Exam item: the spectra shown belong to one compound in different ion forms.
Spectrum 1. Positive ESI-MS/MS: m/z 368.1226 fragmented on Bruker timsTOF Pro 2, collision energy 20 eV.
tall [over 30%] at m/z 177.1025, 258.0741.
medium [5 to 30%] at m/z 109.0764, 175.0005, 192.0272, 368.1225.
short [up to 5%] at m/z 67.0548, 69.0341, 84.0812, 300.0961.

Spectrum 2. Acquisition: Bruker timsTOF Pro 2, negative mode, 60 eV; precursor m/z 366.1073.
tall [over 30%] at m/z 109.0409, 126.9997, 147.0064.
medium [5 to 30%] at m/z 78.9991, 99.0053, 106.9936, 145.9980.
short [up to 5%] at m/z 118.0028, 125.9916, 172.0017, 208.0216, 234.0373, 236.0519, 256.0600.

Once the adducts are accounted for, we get 367.1153 from 368.1226 as [M+H]+; 367.1146 from 366.1073 as [M-H]-.
Question: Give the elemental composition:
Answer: C17H16F3N3O3
Question: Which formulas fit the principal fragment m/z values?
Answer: from the [M-H]- precursor, 147.0064 C6H2F3O-; 145.9980 C6HF3O-; 126.9997 C6HF2O-; 109.0409 C5H5N2O-; 99.0053 C5HF2-
Question: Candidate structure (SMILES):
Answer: O=C(NC1(c2noc(C3CC3)n2)CCCC1)c1cc(F)c(F)c(O)c1F
